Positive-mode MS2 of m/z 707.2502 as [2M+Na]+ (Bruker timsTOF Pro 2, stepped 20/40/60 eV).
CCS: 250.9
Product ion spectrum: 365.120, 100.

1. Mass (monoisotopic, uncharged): 342.1304
2. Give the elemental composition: C15H17F3N4O2
